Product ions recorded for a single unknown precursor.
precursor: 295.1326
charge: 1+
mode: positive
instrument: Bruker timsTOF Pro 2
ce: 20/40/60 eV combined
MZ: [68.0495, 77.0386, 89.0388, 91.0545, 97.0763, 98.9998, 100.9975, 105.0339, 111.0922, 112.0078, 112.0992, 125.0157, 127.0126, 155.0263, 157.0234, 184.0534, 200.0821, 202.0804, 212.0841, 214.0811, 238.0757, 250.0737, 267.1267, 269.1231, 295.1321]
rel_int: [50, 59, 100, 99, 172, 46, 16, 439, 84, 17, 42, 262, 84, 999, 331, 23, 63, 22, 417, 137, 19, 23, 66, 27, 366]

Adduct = [M+H]+
Neutral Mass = 294.1247
Precursor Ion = C14H20ClN4O+
Formula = C14H19ClN4O
Rdbe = 7
Smiles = n1nn(C)cc1CN(CC)Cc1cccc(OC)c1Cl
